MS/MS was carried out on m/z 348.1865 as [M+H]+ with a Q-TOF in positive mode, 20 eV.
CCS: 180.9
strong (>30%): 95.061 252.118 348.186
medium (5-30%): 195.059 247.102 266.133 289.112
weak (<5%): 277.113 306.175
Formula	C17H25N5OS
Smiles	CC(=O)N(c1nc(CN(Cc2cnn(C)c2)C(C)C)cs1)C1CC1
